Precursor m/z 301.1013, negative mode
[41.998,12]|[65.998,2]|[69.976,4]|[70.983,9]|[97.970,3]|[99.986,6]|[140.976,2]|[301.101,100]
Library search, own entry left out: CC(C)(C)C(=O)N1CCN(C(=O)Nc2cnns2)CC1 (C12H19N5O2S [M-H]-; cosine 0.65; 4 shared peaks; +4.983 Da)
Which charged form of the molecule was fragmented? [M-H]-
Deduce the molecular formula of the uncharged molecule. C16H18N2O2S
What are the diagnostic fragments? 41.998 = cyanate
Structure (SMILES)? Cc1cccc(C2CCCN2C(=O)c2csc(=O)[nH]2)c1C
Identity: 4-[2-(2,3-dimethylphenyl)pyrrolidine-1-carbonyl]-2,3-dihydro-1,3-thiazol-2-one
Which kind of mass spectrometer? Orbitrap ID-X, MSn scans merged into one pseudo-MS2
CE: merged NCE 20/40/45/60
